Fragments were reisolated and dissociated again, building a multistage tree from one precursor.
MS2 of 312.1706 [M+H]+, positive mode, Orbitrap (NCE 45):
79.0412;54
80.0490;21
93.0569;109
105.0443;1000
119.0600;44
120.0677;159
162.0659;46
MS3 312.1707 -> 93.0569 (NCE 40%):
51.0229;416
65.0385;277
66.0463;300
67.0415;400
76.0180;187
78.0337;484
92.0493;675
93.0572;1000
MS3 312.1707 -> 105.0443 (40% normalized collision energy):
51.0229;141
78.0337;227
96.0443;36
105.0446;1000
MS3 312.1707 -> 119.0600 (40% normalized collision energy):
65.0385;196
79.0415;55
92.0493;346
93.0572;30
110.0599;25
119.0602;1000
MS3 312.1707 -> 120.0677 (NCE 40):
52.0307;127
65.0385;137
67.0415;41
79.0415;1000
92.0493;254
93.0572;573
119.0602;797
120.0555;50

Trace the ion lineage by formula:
C18H22N3O2+ -(C12H17NO2)-> C6H5N2+
Molecular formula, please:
C18H21N3O2
Tentative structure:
c1cnccc1C=NNC(=O)COc1ccccc1C(C)(C)C
